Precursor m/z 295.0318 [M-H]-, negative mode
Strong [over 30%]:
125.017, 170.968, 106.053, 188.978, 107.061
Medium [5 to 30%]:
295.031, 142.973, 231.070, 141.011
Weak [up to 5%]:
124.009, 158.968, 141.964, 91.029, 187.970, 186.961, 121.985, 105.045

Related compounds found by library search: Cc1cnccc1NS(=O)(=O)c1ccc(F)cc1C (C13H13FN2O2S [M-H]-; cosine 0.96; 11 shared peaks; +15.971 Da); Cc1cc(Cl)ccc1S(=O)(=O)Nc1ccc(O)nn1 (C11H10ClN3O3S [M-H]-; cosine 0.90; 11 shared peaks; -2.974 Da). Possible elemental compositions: C13H13ClN2O2S (+1.5 ppm), C16H6F2N2O2 (-2.2 ppm), C11H9F5N2S (-5.4 ppm), C10H8F4N2O4 (-9.9 ppm); 74 CHNOPSFCl formulas within 10 ppm. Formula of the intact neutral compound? C13H13ClN2O2S. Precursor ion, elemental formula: C13H12ClN2O2S-. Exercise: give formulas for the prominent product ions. 188.978 C7H6ClO2S-, 170.968 C7H4ClOS-, 158.968 C6H4ClOS-, 142.973 C6H4ClS-, 125.017 C7H6Cl-, 124.009 C7H5Cl-, 107.061 C6H7N2-, 106.053 C6H6N2-. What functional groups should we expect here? sulfonamide, benzene ring, pyridine, aryl chloride. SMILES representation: Cc1cnccc1NS(=O)(=O)c1ccc(Cl)cc1C. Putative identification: 4-chloro-2-methyl-N-(3-methylpyridin-4-yl)benzene-1-sulfonamide. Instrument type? Bruker timsTOF Pro 2. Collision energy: 40 eV. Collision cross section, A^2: 162.5.
